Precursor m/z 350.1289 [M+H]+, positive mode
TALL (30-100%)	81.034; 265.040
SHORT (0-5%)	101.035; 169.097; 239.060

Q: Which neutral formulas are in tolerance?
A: C15H17ClFN7 (-0.5 ppm), C15H19N5O3S (+2.2 ppm), C11H24FNO8S (+2.7 ppm), C10H19F4N5O2S (+5.9 ppm), C15H16FN5O4 (+8.6 ppm); 79 CHNOPSFCl formulas within 10 ppm
Q: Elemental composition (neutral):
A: C15H19N5O3S
Q: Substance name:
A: 1-cyclopentyl-3-[2-({4-[(furan-2-yl)methyl]-4H-1,2,4-triazol-3-yl}sulfanyl)acetyl]urea
Q: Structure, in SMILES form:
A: O=C(CSc1nncn1Cc1ccco1)NC(=O)NC1CCCC1
Q: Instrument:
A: Bruker timsTOF Pro 2
Q: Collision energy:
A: 20/40/60 eV combined
Q: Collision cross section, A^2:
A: 185.8
